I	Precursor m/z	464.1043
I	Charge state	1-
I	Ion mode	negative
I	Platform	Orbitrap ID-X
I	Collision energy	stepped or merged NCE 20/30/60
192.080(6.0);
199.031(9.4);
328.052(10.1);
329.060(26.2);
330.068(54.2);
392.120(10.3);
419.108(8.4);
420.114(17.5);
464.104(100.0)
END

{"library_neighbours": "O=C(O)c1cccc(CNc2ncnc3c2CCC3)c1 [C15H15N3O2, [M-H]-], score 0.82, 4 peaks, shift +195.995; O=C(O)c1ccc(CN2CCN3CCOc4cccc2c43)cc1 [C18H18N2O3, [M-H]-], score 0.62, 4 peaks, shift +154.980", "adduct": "[M-H]-", "formula": "C29H20ClNO3", "fragments": "420.114 C28H19ClNO-, 392.120 C27H19ClN-, 330.068 C21H13ClNO-", "smiles": "O=C(O)c1cccc(CN2C(=O)C(=C(c3ccccc3)c3ccc(Cl)cc3)c3ccccc32)c1"}
